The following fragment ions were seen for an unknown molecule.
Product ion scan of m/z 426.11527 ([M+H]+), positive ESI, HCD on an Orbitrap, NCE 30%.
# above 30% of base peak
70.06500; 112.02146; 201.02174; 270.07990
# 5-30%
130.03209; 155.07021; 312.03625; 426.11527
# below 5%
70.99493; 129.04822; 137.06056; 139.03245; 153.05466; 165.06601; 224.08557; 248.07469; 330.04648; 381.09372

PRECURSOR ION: C18H24N3O5S2+
FRAGMENTS: 270.07990 C12H16NO4S+, 201.02174 C8H9O4S+, 112.02146 C5H6NS+, 70.06500 C4H8N+
DIAGNOSTIC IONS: 70.06500 = pyrrolinium (proline/pyrrolidine immonium)
FORMULA: C18H23N3O5S2
RDBE: 9
SMILES: COc1ccc(S(=O)(=O)N2CCCC2C(=O)NCc2csc(C)n2)cc1OC
NAME: 1-[(3,4-DIMETHOXYPHENYL)SULFONYL]-N-[(2-METHYL-1,3-THIAZOL-4-YL)METHYL]PROLINAMIDE
